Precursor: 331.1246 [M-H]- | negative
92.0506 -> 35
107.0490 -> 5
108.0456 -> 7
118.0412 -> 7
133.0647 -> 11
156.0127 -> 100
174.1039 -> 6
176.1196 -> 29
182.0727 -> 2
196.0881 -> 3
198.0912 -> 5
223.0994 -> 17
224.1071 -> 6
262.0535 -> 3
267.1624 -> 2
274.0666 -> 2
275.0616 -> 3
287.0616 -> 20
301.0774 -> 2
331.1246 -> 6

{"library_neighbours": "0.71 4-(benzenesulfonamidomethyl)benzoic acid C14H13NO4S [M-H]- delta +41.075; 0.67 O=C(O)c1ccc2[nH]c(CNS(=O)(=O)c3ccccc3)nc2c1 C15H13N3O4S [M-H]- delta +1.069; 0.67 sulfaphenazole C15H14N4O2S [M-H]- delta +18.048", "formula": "C16H20N4O2S", "smiles": "Cc1ccc(S(=O)(=O)Nc2ccc(N3CCCCC3)nc2)cn1", "instrument": "Orbitrap ID-X", "collision_energy": "NCE 60"}
